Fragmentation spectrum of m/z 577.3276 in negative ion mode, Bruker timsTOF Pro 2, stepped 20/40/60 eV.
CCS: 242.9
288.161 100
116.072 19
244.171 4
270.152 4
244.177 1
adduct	[2M-H]-
formula	C17H23NO3
smiles	C(C)(CCC(=O)O)NC(=O)CC1CC(c2ccccc2)C1
